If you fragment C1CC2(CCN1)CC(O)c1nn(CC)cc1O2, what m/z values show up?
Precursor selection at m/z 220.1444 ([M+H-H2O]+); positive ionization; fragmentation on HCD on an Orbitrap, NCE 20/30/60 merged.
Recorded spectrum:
42.034 16
56.049 6
79.054 7
97.039 16
108.081 8
125.071 18
191.118 100
220.145 70
